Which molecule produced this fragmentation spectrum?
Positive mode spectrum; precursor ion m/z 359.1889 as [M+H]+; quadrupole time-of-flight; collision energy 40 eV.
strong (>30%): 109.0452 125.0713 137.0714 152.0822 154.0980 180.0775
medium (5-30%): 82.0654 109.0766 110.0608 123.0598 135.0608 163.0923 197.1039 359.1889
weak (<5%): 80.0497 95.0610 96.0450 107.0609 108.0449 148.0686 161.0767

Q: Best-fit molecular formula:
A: C19H23FN4O2
Q: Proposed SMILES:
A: C1CC1(CNC(=O)N1CCc2c(O)nn(C)c2C1)Cc1ccc(F)cc1
